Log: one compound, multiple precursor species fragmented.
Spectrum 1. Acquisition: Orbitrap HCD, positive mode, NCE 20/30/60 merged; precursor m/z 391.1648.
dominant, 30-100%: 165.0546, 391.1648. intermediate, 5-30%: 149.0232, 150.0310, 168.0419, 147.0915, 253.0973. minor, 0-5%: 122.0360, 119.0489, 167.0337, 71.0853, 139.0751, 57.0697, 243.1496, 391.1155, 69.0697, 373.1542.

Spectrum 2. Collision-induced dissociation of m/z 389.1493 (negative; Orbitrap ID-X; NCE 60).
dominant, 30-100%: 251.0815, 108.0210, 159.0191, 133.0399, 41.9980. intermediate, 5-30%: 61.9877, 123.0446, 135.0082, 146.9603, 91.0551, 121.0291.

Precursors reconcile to 390.1575 from 391.1648 as [M+H]+, 390.1566 from 389.1493 as [M-H]-.
- Suggest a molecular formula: C23H22N2O4
- Which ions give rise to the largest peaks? from the [M-H]- precursor, 251.0815 C15H11N2O2-, 159.0191 C8H3N2O2-, 133.0399 C7H5N2O-, 123.0446 C7H7O2-, 41.9980 CNO-
- Proposed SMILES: c1ccc(C(=O)Nc2cccc(NC(=O)c3c(OC)cccc3OC)c2)c(C)c1
